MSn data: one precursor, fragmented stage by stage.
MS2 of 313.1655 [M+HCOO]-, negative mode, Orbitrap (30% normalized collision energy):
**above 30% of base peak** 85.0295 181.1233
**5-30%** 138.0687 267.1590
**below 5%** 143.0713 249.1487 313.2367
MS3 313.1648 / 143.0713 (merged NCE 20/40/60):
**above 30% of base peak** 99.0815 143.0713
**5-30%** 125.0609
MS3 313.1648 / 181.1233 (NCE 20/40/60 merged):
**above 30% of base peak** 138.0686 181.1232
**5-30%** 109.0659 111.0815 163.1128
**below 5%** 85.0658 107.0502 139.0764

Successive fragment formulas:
C16H25O6-, minus C9H14O3 gives C7H11O3-
C16H25O6-, minus C5H8O4 gives C11H17O2-
formula: C15H24O4
class: Prenol lipids / Monoterpenoids
smiles: CC(C)C(=O)C1(C(C)CC(=O)O)CCC(C)C(=O)C1
name: Acoric acid
